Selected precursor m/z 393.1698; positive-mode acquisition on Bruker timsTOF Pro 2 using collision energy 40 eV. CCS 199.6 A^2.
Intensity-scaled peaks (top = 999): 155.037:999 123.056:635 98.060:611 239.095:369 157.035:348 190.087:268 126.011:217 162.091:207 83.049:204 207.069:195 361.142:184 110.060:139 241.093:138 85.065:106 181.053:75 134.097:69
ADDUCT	[M+H]+
FORMULA	C19H25ClN4O3
SMILES	COC1(c2nc(C3CCOCC3)no2)CCN(Cc2ccncc2Cl)CC1
